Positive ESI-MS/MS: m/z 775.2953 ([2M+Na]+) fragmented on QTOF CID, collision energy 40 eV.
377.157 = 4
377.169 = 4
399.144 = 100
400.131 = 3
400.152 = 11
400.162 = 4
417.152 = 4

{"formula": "C21H20N4O3", "fragments": "399.144 C21H20N4NaO3+"}
